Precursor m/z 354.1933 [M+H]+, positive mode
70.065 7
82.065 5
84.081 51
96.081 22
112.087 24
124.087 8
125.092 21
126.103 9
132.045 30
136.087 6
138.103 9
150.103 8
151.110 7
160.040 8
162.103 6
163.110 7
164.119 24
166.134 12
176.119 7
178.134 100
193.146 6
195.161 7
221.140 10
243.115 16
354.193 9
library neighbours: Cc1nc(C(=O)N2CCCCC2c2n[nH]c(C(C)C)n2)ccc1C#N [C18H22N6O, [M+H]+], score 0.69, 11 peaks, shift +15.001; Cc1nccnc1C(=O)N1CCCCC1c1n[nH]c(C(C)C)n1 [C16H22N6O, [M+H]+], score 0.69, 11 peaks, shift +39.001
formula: C19H23N5O2
precursor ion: C19H24N5O2+
rdbe: 11
groups: amide; nitrile; benzene ring; piperidine
smiles: CC(C)c1nc(C2CCCCN2C(=O)COc2ccccc2C#N)n[nH]1
instrument: Bruker timsTOF Pro 2
collision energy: 40 eV
ccs: 182.1
